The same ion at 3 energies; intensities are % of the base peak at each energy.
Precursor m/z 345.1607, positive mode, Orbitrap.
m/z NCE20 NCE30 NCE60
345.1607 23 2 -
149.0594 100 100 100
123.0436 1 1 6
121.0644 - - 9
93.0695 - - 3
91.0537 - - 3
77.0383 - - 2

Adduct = [M+H]+
Fragments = 149.0594 C9H9O2+
Formula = C19H21FN2O3
Smiles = Fc1ccc(OCC2CCN(Cc3ccc4c(c3)OCCO4)C2)nc1
